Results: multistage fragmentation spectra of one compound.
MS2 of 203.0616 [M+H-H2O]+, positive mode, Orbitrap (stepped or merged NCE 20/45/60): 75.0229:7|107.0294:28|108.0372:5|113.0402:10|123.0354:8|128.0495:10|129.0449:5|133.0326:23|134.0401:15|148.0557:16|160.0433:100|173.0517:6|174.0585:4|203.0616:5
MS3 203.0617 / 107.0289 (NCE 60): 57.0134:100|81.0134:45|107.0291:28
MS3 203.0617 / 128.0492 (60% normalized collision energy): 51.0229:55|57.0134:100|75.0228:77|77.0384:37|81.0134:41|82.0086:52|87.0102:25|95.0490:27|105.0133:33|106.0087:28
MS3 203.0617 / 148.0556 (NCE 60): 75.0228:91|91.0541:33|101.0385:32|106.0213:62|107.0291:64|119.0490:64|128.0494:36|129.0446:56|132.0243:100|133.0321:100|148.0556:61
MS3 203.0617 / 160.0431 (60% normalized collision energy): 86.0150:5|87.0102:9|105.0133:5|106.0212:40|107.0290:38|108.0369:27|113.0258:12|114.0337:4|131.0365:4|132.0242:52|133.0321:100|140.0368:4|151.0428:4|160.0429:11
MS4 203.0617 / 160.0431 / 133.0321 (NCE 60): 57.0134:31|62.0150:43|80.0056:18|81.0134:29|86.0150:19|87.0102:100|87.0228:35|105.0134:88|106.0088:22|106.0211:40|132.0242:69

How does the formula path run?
C11H8FN2O+, minus C2HNO gives C9H7FN+
C11H8FN2O+, minus C2H3O gives C9H5FN2+, minus CHN gives C8H4FN+
Question: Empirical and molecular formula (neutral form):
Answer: C11H9FN2O2
Question: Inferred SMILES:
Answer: Cc1cc(C(=O)O)nn1-c1cccc(F)c1
